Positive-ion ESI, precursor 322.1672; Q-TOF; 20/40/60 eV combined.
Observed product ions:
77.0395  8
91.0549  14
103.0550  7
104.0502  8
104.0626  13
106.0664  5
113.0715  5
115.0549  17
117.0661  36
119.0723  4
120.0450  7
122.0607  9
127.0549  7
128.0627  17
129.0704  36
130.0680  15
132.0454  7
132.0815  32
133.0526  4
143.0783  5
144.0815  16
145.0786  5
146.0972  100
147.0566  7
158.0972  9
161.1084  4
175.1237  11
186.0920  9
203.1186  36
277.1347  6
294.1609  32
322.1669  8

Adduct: [M+H]+
Formula: C18H19N5O
Smiles: c1ccccc1C1CN(C(=O)Cn2nnc3ccccc32)CC1N
